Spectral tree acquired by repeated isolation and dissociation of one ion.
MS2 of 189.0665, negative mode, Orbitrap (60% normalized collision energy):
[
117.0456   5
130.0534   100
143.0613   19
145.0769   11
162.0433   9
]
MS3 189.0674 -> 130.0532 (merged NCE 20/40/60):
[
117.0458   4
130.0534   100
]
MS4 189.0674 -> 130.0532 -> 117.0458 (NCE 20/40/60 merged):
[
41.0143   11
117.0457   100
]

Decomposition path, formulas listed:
C10H9N2O2- -(C2H3O2)-> C8H6N2- -(CH)-> C7H5N2-
ADDUCT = [M-H]-
FORMULA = C10H10N2O2
CLASS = Organoheterocyclic compounds / Benzimidazoles
SMILES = O=C(O)CCc1nc2ccccc2[nH]1
NAME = Procodazole
